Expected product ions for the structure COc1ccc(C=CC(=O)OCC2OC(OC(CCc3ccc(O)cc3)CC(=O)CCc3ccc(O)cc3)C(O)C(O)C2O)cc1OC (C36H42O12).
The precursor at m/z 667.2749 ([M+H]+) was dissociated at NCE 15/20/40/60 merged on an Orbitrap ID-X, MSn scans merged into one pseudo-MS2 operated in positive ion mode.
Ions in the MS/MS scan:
353.1233/16 = C17H21O8+;191.0704/100 = C11H11O3+;163.0754/24 = C10H11O2+;148.0519/18 = C9H8O2+;133.0284/8;132.0570/12 = C9H8O+;120.0569/6 = C8H8O+;119.0491/11 = C8H7O+;118.0413/4 = C8H6O+;117.0335/4 = C8H5O+;105.0335/9 = C7H5O+;103.0542/5 = C8H7+;102.0464/7 = C8H6+;91.0542/23 = C7H7+;89.0385/6 = C7H5+;77.0385/6 = C6H5+
